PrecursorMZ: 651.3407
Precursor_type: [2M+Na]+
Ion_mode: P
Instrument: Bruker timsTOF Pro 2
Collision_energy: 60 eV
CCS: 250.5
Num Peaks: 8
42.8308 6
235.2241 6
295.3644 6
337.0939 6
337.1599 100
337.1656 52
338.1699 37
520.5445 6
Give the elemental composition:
C17H22N4O2
